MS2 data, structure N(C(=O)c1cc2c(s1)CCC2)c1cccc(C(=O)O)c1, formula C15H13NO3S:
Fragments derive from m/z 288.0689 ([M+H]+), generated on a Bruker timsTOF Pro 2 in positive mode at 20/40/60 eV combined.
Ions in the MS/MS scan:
strong (>30%): 151.022 [C8H7OS+] 288.069 [C15H14NO3S+]
medium (5-30%): 79.055 [C6H7+] 123.027 [C7H7S+] 125.043 [C7H9S+] 270.059 [C15H12NO2S+]
weak (<5%): 77.040 [C6H5+] 97.012 [C5H5S+]
CCS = 169.4
